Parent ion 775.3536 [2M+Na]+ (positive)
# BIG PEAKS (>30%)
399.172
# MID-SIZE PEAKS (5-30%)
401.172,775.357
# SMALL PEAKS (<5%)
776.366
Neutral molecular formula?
C20H28N2O3S
MS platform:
Bruker timsTOF Pro 2
Energy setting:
20 eV
CCS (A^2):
287.3
